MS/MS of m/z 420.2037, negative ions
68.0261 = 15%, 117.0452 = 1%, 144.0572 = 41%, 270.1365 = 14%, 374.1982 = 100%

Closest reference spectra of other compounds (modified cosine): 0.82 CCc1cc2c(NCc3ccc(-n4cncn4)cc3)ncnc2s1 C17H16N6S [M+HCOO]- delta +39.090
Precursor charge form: [M+HCOO]-
Candidate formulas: C22H25N5O (-1.1 ppm), C11H28ClF2N9O (-4.9 ppm), C15H30N5O4P (+5.2 ppm), C11H31Cl2N9O (+7.0 ppm); 43 CHNOPSFCl formulas within 10 ppm
Neutral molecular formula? C22H25N5O
Annotated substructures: amide; tertiary amine; benzene ring; pyrrolidine
Canonical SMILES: O=C(NCC1CCN(CCc2ccccc2)C1)c1cccc(-n2cncn2)c1
Identity: N-{[1-(2-phenylethyl)pyrrolidin-3-yl]methyl}-3-(1H-1,2,4-triazol-1-yl)benzamide
Instrument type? Bruker timsTOF Pro 2
Energy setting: stepped 20/40/60 eV
CCS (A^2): 206.5
